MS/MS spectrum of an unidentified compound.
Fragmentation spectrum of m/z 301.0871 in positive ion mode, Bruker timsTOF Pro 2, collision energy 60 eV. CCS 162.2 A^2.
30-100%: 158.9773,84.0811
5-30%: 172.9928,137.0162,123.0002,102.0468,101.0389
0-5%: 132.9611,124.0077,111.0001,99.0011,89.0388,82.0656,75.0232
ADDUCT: [M+H]+
PRECURSOR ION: C14H19Cl2N2O+
FRAGMENTS: 158.9773 C7H5Cl2+; 102.0468 C8H6+; 84.0811 C5H10N+
FORMULA: C14H18Cl2N2O
SMILES: N1(C(=O)CCc2ccc(Cl)cc2Cl)CCCC1CN
